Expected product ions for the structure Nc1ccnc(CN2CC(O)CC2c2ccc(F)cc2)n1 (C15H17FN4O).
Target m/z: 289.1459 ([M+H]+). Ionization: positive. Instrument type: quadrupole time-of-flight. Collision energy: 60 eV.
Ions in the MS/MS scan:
**BIG PEAKS, over 30%** 96.0568 109.0645 146.0533 [C10H7F+] 162.0721 [C10H9FN+]
**MID-SIZE PEAKS, 5 to 30%** 69.0460 81.0457 93.0456 108.0564 109.0457 [C7H6F+] 115.0551 123.0675 133.0457 [C9H6F+] 135.0619 [C9H8F+] 142.0659 145.0461 [C10H6F+] 147.0613 [C10H8F+] 148.0575 [C9H7FN+] 161.0645 [C10H8FN+]
**SMALL PEAKS, up to 5%** 82.0532 122.0722
